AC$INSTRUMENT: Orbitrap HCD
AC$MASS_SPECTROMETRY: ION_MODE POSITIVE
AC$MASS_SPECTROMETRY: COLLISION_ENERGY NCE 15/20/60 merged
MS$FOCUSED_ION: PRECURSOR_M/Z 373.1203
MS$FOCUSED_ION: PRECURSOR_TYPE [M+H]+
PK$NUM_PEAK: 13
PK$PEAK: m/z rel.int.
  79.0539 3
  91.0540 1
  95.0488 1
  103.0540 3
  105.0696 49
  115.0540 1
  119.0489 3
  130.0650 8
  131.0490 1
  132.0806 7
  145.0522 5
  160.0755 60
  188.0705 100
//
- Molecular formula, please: C19H20N2O4S
- What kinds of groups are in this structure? amide; lactam; sulfonamide; benzene ring
- Give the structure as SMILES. Cc1ccccc1CS(=O)(=O)NC(=O)CN1CCc2ccccc2C1=O
